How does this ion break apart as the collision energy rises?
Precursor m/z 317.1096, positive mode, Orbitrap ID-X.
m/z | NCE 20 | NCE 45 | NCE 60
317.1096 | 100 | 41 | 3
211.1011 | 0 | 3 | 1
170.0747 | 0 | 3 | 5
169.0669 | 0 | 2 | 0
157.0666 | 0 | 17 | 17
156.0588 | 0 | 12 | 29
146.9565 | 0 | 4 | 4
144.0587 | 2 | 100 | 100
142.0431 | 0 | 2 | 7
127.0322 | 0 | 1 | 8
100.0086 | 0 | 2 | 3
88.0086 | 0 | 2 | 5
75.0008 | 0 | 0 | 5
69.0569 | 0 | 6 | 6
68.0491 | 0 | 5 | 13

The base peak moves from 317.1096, C12H21N4O2S2+, at the lowest energy to 144.0587, C5H10N3S+, at the highest.
1. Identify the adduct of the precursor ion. [M+H]+
2. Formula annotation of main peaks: 157.0666 C6H11N3S+, 156.0588 C6H10N3S+, 144.0587 C5H10N3S+, 68.0491 C4H6N+
3. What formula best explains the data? C12H20N4O2S2
4. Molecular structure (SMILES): CC(C)c1nnc(N2CCN(S(=O)(=O)C3CC3)CC2)s1
5. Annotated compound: 1-(cyclopropanesulfonyl)-4-[5-(propan-2-yl)-1,3,4-thiadiazol-2-yl]piperazine
